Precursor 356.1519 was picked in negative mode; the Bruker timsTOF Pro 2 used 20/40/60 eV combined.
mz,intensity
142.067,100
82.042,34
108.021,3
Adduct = [M-H]-
Formula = C21H19N5O
Fragments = 142.067 C10H8N-, 82.042 C3H4N3-
Smiles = O=C(Nc1ccn(CCc2ccncc2)n1)Nc1cccc2ccccc12
